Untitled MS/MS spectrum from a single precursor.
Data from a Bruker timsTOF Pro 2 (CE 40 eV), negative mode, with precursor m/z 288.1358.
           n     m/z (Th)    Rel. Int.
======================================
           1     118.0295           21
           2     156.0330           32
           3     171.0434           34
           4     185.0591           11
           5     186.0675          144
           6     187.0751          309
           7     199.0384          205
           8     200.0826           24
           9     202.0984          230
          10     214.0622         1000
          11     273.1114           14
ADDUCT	[M-H]-
FORMULA	C15H19N3O3
SMILES	O(CC)CC(=O)Nc1cc(-c2cccc(OC)c2)nn1C
